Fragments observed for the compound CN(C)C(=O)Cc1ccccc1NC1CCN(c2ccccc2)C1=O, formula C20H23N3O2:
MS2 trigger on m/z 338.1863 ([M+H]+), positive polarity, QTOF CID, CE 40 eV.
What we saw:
mz[77.039] = 5 C6H5+
mz[79.054] = 2 C6H7+
mz[106.066] = 100 C7H8N+
mz[132.081] = 24 C9H10N+
mz[144.082] = 3 C10H10N+
mz[160.076] = 9 C10H10NO+
mz[265.134] = 3 C17H17N2O+
